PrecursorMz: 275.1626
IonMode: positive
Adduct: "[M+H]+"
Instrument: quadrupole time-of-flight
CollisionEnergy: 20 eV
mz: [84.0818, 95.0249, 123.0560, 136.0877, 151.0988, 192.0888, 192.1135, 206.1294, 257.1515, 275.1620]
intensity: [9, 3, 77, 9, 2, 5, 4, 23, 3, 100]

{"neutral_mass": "274.1542", "fragments": "206.1294 C11H16N3O+, 123.0560 C6H7N2O+, 84.0818 C5H10N+", "diagnostic_ions": "84.0818 = tetrahydropyridinium (piperidine type)", "formula": "C13H18N6O", "rdbe": "8", "smiles": "CCn1ccc(C(=O)N2CCCCC2c2nnc[nH]2)n1", "name": "1-(1-ethyl-1H-pyrazole-3-carbonyl)-2-(4H-1,2,4-triazol-3-yl)piperidine"}
